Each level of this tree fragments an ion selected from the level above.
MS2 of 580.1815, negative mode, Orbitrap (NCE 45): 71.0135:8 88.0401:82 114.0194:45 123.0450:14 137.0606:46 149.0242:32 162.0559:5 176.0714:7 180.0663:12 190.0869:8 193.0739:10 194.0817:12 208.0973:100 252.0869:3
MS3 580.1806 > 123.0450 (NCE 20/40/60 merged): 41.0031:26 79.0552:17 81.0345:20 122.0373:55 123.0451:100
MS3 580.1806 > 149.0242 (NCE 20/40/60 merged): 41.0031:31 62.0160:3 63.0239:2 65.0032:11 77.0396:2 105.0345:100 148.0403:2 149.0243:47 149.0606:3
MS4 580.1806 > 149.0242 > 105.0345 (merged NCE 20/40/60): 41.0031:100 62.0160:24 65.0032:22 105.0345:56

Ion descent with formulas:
C30H30NO11- -(C23H23NO9)-> C7H7O2-
C30H30NO11- -(C22H25NO8)-> C8H5O3- -(CO2)-> C7H5O-
{"adduct": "[M-H]-", "formula": "C30H31NO11", "smiles": "Cc1cc(OC(=O)c2c(C)cc(OC)cc2OC)cc(OC)c1C(=O)Oc1cc(C)c(C(=O)NC(C)C(=O)O)c(O)c1", "name": "Amidepsine E"}
